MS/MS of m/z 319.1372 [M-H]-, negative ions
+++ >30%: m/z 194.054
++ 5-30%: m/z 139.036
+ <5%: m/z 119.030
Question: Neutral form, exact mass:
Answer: 320.1449
Question: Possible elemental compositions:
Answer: C16H18F2N4O (-1.2 ppm), C12H25N4O2PS (+2.8 ppm), C11H16N10O2 (-4.0 ppm); 20 CHNOPSFCl formulas within 5 ppm
Question: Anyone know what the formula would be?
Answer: C16H18F2N4O
Question: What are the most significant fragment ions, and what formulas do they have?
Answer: 194.054 C9H6F2N3-
Question: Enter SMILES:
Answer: O=C(CCC1CCNC1)Nc1cc(-c2cc(F)cc(F)c2)[nH]n1
Question: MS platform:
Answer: Orbitrap ID-X
Question: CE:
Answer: NCE 60
